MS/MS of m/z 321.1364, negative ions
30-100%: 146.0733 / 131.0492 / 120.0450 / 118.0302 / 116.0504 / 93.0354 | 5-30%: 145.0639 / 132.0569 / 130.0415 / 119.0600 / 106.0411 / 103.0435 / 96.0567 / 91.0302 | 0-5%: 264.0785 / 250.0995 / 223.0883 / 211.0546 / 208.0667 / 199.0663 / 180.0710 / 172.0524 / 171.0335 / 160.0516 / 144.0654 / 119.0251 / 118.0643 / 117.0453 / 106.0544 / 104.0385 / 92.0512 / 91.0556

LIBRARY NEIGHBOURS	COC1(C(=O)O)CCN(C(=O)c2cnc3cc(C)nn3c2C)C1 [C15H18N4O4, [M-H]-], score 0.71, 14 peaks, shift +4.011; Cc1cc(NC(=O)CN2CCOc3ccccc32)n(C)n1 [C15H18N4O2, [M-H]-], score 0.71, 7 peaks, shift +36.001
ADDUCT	[M-H]-
FORMULA	C18H18N4O2
PRECURSOR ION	C18H17N4O2-
FRAGMENTS	146.0733 C8H8N3-, 131.0492 C9H7O-, 118.0302 C7H4NO-, 116.0504 C8H6N-, 93.0354 C6H5O-
GROUPS	amide, benzene ring, pyrazole, pyrimidine
SMILES	Cc1cc2ncc(C(=O)NC3CCOc4ccccc43)c(C)n2n1
INSTRUMENT	Bruker timsTOF Pro 2
COLLISION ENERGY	60 eV
